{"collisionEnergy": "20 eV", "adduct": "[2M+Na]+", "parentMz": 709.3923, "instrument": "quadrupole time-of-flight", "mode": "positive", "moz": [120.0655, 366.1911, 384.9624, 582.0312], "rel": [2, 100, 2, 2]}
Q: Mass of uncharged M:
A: 343.2008
Q: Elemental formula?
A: C18H25N5O2
Q: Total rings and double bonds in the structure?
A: 9
